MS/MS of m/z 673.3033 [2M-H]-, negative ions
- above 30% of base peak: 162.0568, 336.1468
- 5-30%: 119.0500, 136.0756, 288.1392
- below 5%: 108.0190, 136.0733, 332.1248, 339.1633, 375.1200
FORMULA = C18H19N5O2
PRECURSOR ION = C36H37N10O4-
FRAGMENTS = 336.1468 C18H18N5O2-, 162.0568 C9H8NO2-, 119.0500 C8H7O-
SMILES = CC(NC(=O)Nc1cnn(Cc2ccccn2)c1)c1cccc(O)c1
INSTRUMENT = Bruker timsTOF Pro 2
COLLISION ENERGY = 20/40/60 eV combined
CCS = 246.6
